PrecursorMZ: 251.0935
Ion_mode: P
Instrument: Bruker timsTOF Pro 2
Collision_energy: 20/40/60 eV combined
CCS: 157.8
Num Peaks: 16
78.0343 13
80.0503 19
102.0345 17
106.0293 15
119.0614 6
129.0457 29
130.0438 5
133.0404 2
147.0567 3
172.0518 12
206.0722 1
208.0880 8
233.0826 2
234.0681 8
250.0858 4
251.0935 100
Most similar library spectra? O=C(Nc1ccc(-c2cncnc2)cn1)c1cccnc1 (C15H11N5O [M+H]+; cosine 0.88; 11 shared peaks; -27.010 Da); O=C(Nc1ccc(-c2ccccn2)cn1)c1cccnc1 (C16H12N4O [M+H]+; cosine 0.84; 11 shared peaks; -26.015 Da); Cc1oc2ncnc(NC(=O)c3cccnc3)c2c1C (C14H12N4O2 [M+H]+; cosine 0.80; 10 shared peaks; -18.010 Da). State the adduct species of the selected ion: [M+H]+. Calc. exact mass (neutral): 250.0855. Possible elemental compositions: C11H11FN4O2 (-1.5 ppm), C14H10N4O (+3.0 ppm), C10H15FO6 (+3.8 ppm), C11H16F2O2S (+9.3 ppm); 18 CHNOPSFCl formulas within 10 ppm. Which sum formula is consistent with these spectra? C14H10N4O. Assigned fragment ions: 129.0457 C8H5N2+; 106.0293 C6H4NO+; 80.0503 C5H6N+. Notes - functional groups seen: amide, benzene ring, pyridine. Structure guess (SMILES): O=C(Nc1cnc2ccccc2n1)c1cccnc1.
